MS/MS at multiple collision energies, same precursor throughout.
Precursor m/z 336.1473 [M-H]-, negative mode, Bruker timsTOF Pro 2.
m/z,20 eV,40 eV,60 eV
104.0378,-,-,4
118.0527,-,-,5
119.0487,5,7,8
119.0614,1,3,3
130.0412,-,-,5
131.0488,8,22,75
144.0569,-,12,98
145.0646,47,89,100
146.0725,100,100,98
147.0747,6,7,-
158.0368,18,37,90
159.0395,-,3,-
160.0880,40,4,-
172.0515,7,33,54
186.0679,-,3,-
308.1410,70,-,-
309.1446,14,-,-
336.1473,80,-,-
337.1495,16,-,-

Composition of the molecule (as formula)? C18H19N5O2. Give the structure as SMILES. COc1ccccc1CCC(=O)Nc1ccc(C)c(-n2cnnn2)c1.
